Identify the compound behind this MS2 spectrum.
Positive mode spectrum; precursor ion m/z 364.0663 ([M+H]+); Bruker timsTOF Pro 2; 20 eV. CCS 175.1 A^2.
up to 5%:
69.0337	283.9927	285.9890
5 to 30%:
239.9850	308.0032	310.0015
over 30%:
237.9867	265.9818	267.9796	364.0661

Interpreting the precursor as [M+H]+ gives M = 364.0663 - 1.0073, i.e. 363.0590 Da.
Elemental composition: C16H18BrN3O2, +2.2 ppm, RDBE 9.
Top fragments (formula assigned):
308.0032 C12H11BrN3O2+, loss of butene (C4H8)
237.9867 C10H9BrNO+, loss of C6H10N2O
Answer: C16H18BrN3O2, CC(C)(C)c1noc(C2CCN(c3ccccc3Br)C2=O)n1
